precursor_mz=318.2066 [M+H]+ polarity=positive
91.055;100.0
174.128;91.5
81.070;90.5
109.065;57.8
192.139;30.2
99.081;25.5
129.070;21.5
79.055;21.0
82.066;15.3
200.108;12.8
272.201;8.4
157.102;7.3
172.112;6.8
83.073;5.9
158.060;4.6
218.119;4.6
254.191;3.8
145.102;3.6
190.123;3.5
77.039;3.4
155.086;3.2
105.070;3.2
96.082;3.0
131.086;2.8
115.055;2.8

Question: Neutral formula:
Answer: C19H27NO3
Question: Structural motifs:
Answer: amide; alcohol; benzene ring; piperidine
Question: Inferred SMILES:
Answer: O=C(N1CCCC(CO)(c2ccccc2)C1)C1(O)CCCCC1
Question: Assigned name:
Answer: 1-[3-(hydroxymethyl)-3-phenylpiperidine-1-carbonyl]cyclohexan-1-ol
Question: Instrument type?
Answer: Bruker timsTOF Pro 2
Question: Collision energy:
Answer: 40 eV
Question: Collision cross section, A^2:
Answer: 175.2
